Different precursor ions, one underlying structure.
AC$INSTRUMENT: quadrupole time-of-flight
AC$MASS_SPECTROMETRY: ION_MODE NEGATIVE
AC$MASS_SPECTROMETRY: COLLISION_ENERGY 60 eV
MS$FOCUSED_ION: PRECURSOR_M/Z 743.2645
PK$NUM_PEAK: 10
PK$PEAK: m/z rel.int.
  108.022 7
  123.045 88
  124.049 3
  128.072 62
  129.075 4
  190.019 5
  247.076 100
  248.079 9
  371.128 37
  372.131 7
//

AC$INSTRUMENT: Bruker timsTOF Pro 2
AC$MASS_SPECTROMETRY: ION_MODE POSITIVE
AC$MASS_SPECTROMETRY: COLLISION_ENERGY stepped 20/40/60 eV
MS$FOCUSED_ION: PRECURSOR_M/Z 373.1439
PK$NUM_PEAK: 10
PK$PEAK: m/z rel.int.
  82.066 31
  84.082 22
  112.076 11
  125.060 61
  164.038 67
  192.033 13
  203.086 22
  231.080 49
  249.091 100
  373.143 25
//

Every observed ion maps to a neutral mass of 372.1359 from 743.2645 as [2M-H]-; 372.1366 from 373.1439 as [M+H]+.
- Which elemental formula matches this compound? C16H24N2O6S
- Note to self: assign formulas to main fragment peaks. from the [2M-H]- precursor, 371.128 C16H23N2O6S-; 247.076 C9H15N2O4S-; 190.019 C6H8NO4S-; 128.072 C6H10NO2-; 123.045 C7H7O2-
- Write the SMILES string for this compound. COc1cccc(OC(C)CNS(=O)(=O)N2CCC(C(=O)O)CC2)c1
